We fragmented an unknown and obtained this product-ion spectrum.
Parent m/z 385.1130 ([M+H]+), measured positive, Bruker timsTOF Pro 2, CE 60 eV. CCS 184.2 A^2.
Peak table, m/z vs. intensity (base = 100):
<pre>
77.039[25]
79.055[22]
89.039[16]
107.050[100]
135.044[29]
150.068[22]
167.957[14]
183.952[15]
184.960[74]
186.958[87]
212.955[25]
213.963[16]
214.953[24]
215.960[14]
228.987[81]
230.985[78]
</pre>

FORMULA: C17H25BrN2O3
RDBE: 6
GROUPS: methoxy, secondary amine, tertiary amine, benzene ring, morpholine, aryl bromide
SMILES: COc1cc(Br)c(CNCC2CN(C3CC3)CCO2)cc1OC
